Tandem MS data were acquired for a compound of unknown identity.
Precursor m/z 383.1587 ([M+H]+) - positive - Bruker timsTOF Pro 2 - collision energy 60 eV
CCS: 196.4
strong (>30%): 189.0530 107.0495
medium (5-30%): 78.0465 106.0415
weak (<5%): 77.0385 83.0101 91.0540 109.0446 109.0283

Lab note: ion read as [M+H]+, so M = 383.1587 - 1.0073 = 382.1514 Da.
Mass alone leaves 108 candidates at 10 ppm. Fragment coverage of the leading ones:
C14H19FN8O4 +0.2 ppm, 100%
C16H22F4N2O4 -0.4 ppm, 100%
C17H26F3O4P -1.7 ppm, 100%
C19H21F3N2O3 +2.6 ppm, 100%
The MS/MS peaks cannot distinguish C19H21F3N2O3 from C14H19FN8O4. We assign C19H21F3N2O3 (+2.6 ppm error, RDBE 9).
Fragment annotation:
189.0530 C9H8F3O+, loss of C10H14N2O2
107.0495 C7H7O+, loss of C12H15F3N2O2; hydroxybenzyl
106.0415 C7H6O+, loss of C12H16F3N2O2
91.0540 C7H7+, loss of C12H15F3N2O3; benzyl/tropylium
83.0101 C2H2F3+, loss of C17H20N2O3
78.0465 C6H6+, loss of C13H16F3N2O3
77.0385 C6H5+, loss of C13H17F3N2O3; phenyl
Candidate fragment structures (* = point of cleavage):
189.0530 *Cc1ccc(OCC(F)(F)F)cc1
91.0540 *Cc1ccc(*)cc1
83.0101 *CC(F)(F)F
78.0465 *c1ccc(*)cc1
Spectrum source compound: Cc1ccoc1C(=O)N1CCN(Cc2ccc(OCC(F)(F)F)cc2)CC1, C19H21F3N2O3.
